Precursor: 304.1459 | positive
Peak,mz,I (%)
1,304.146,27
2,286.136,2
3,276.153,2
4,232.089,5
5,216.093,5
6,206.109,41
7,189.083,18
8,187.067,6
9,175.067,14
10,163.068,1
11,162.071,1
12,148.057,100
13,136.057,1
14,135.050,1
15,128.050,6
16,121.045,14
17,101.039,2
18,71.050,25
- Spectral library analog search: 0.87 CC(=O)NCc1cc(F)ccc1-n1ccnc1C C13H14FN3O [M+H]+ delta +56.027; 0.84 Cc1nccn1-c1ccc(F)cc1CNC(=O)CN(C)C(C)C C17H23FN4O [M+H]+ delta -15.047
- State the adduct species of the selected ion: [M+H]+
- Neutral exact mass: 303.1383
- MolecularFormula: C16H18FN3O2
- Parent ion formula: C16H19FN3O2+
- Identify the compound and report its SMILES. Cc1nccn1-c1ccc(F)cc1CNC(=O)C1CCCO1
- Instrument: Bruker timsTOF Pro 2
- Energy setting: 40 eV
- CCS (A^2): 168.4
